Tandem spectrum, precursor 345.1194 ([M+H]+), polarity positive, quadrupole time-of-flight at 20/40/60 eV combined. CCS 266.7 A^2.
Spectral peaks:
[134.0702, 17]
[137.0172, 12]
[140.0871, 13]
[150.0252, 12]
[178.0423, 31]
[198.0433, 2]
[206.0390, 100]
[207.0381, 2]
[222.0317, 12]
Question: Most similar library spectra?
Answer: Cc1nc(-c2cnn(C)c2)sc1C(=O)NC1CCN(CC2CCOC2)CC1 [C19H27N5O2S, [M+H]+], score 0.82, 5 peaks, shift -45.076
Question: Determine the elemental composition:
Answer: C17H17FN4OS
Question: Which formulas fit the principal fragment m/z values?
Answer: 206.0390 C9H8N3OS+; 178.0423 C8H8N3S+; 140.0871 C8H11FN+; 137.0172 C6H5N2S+; 134.0702 C7H8N3+
Question: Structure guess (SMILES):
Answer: Cc1nnc(SCC(=O)N(C)Cc2ccccc2F)c(C#N)c1C
